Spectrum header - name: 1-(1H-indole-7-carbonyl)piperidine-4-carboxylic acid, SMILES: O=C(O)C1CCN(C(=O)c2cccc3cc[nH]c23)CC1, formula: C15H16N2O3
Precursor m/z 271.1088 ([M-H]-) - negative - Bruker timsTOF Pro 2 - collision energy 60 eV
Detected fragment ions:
114.035 666 C8H4N-
115.043 931 C8H5N-
116.051 999 C8H6N-
141.046 97 C9H5N2-
CCS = 161.5
